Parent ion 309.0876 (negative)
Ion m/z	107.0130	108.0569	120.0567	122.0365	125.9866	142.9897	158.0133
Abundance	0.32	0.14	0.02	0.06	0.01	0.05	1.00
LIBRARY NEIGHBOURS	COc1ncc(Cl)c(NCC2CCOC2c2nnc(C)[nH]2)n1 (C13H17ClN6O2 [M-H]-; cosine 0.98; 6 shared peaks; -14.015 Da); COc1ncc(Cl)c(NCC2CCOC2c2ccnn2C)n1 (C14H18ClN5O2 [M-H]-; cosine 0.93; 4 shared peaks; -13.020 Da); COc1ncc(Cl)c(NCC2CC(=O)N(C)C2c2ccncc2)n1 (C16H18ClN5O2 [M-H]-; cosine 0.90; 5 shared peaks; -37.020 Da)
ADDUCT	[M-H]-
NEUTRAL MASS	310.0945
CANDIDATE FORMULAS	C12H15ClN6O2 (+1.2 ppm), C20H13F3 (-6.6 ppm), C14H24Cl2OS (+7.7 ppm), C9H19ClN6O2S (-9.7 ppm); 59 CHNOPSFCl formulas within 10 ppm
FORMULA	C12H15ClN6O2
FRAGMENTS	158.0133 C5H5ClN3O-; 122.0365 C5H4N3O-; 108.0569 C5H6N3-
RDBE	8
SMILES	COc1ncc(Cl)c(NCC2CCOC2c2ncn[nH]2)n1
NAME	5-chloro-2-methoxy-N-{[(2S,3S)-2-(1H-1,2,4-triazol-5-yl)oxolan-3-yl]methyl}pyrimidin-4-amine
INSTRUMENT	Bruker timsTOF Pro 2
COLLISION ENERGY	40 eV
CCS	169.0
